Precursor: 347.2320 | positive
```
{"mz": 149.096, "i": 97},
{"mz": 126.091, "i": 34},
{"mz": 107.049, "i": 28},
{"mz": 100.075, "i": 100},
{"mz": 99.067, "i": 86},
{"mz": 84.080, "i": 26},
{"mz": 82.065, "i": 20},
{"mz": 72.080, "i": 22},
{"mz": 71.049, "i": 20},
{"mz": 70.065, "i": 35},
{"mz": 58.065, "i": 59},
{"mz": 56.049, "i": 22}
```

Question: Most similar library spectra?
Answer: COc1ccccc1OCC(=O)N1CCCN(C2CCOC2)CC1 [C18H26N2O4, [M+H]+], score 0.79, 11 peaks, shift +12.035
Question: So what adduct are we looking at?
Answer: [M+H]+
Question: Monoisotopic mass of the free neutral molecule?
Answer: 346.2256
Question: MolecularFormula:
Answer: C20H30N2O3
Question: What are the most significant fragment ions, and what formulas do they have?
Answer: 149.096 C10H13O+; 126.091 C7H12NO+; 107.049 C7H7O+; 100.075 C5H10NO+; 99.067 C5H9NO+; 84.080 C5H10N+; 70.065 C4H8N+; 58.065 C3H8N+
Question: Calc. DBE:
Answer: 7
Question: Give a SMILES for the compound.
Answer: CC(C)c1ccc(OCC(=O)N2CCCN(C3CCOC3)CC2)cc1
Question: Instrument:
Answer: Orbitrap ID-X
Question: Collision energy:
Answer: NCE 60
